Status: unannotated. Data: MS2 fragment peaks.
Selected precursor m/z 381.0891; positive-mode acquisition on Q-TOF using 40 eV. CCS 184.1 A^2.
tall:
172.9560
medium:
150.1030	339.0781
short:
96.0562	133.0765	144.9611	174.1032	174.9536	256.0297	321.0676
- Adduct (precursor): [M+H]+
- Which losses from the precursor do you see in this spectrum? C2H2O (ketene) to 339.0781
- Suggest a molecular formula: C17H18Cl2N4O2
- What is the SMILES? CC(=O)Nc1c[nH]nc1C1CCCN(C(=O)c2cc(Cl)ccc2Cl)C1
